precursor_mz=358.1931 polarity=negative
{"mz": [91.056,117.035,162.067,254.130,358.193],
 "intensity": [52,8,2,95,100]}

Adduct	[M-H]-
Formula	C23H25N3O
Smiles	O=C(Nc1cnn(CC2CC2)c1)C(CCc1ccccc1)c1ccccc1
Instrument	Bruker timsTOF Pro 2
Collision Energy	20 eV
Ccs	202.2
